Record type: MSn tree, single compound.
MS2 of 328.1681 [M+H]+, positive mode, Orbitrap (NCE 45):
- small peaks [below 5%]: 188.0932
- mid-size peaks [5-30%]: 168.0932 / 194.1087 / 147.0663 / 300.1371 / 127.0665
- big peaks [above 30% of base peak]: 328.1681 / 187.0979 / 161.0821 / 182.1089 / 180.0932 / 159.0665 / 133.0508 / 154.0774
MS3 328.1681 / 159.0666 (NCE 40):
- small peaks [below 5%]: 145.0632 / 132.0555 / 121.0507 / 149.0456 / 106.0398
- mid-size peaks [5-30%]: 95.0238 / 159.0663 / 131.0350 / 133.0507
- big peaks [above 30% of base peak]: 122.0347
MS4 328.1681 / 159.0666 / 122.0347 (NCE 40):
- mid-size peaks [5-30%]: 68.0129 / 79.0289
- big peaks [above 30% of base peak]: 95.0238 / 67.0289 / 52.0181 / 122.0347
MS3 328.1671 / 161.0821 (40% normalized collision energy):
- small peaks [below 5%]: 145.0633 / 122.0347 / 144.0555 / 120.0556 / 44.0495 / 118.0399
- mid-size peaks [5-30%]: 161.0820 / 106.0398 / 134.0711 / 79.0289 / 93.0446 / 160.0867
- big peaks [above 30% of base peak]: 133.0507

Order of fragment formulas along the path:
C16H19FN7+, minus C8H12FN3 gives C8H7N4+
C16H19FN7+, minus C8H10FN3 gives C8H9N4+
What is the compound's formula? C16H18FN7. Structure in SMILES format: CCc1ncnc(N2CCCN(c3nccc(C#N)n3)CC2)c1F.
